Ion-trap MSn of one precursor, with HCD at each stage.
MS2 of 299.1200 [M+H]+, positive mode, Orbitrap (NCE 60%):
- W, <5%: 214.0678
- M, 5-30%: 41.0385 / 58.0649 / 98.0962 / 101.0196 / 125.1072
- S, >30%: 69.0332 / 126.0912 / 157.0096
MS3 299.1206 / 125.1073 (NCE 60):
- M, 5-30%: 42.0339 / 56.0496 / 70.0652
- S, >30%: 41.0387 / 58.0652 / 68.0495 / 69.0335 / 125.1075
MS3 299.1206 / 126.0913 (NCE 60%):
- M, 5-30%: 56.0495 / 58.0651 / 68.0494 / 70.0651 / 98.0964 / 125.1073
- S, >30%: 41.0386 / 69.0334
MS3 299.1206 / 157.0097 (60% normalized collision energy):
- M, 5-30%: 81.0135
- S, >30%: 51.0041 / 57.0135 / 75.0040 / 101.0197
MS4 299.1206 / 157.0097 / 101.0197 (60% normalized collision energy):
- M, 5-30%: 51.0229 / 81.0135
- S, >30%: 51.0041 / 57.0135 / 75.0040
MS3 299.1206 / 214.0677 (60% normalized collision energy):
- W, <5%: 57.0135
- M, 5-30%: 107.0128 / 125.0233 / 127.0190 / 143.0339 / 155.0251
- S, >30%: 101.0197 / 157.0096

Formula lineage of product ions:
C14H17F2N2O3+, minus C7H4F2O3 gives C7H13N2+
C14H17F2N2O3+, minus C7H5F2NO2 gives C7H12NO+
C14H17F2N2O3+, minus C7H14N2O gives C7H3F2O2+, minus C2O2 gives C5H3F2+
C14H17F2N2O3+, minus C4H7NO gives C10H10F2NO2+
Formula: C14H16F2N2O3
Smiles: CC(CN1CCCC1=O)NC(=O)c1c(F)ccc(O)c1F
